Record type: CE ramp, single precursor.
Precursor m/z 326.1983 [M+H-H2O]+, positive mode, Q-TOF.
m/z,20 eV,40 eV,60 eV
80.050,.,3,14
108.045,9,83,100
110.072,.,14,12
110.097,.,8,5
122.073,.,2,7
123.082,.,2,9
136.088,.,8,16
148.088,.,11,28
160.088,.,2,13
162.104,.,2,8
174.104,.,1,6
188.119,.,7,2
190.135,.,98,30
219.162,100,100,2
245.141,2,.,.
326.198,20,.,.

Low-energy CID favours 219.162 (C12H19N4+), whereas high-energy CID favours 108.045 (C6H6NO+).
{"formula": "C18H25N5O2", "smiles": "Cc1cc(N2CC(N3CC(C(=O)N(C)C)CC3=O)C2)nc(C2CC2)n1"}
